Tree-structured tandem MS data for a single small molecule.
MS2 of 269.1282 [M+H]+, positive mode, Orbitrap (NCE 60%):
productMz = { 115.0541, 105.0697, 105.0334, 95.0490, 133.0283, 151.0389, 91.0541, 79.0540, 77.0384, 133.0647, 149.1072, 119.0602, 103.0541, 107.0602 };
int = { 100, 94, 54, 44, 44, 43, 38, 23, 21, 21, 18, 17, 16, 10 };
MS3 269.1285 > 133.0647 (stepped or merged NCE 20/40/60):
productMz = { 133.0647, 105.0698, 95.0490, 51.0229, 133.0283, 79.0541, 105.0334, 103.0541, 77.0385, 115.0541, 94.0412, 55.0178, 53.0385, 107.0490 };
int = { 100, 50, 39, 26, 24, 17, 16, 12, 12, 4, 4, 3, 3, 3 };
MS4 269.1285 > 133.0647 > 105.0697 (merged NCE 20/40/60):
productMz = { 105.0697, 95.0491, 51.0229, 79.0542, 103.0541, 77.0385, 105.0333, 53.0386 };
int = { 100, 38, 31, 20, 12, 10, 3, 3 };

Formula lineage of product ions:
C16H17N2O2+ -(C7H8N2O)-> C9H9O+ -(CO)-> C8H9+
Give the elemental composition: C16H16N2O2. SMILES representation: CN(C(=O)c1ccccc1OC1CC1)c1ccccn1.
